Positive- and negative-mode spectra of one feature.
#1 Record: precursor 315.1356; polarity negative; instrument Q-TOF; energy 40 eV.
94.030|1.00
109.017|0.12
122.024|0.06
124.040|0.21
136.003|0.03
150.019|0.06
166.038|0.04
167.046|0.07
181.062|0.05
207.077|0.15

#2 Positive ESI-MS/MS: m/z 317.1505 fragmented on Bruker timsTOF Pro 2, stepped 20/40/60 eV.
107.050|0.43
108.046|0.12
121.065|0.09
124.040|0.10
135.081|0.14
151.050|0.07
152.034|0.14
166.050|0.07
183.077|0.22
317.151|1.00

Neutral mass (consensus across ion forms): 316.1429 from 315.1356 as [M-H]-, 316.1432 from 317.1505 as [M+H]+
formula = C17H20N2O4
fragments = from the [M+H]+ precursor, 183.077 C8H11N2O3+, 152.034 C7H6NO3+, 135.081 C9H11O+, 108.046 C6H6NO+, 107.050 C7H7O+
smiles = COc1cc(=O)[nH]cc1C(=O)N(C)C(C)Cc1ccc(O)cc1
name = N-[1-(4-hydroxyphenyl)propan-2-yl]-4-methoxy-N-methyl-6-oxo-1,6-dihydropyridine-3-carboxamide
